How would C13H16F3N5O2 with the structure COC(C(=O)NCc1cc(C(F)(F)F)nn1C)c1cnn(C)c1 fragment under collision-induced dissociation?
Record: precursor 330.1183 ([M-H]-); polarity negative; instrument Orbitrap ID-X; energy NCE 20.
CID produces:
330.1188:100
149.0328:10
121.0403:6
41.9980:6
